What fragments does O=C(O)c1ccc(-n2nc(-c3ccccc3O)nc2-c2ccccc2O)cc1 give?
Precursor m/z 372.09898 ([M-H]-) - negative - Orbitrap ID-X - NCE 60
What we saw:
- > 30 %: 252.07706 [C14H10N3O2-]; 118.02941
- 5–30 %: 133.04031; 93.03416 [C6H5O-]
- ≤ 5 %: 209.07138; 194.06027; 132.03241; 121.02907 [C7H5O2-]
